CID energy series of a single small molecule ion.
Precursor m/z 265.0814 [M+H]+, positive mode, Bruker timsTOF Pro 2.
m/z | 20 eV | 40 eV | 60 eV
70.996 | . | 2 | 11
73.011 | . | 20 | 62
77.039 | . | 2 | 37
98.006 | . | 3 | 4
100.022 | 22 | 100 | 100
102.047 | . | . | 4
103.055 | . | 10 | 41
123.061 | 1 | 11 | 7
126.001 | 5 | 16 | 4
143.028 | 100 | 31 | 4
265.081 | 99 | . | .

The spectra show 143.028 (C5H7N2OS+) as the strongest signal at low energy, with 100.022 (C4H6NS+) taking its place at high energy.
Label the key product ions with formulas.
143.028 C5H7N2OS+, 126.001 C5H4NOS+, 123.061 C8H8F+, 103.055 C8H7+, 100.022 C4H6NS+
What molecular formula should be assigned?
C13H13FN2OS
In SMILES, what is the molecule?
Cc1ncsc1C(=O)NC(C)c1ccc(F)cc1
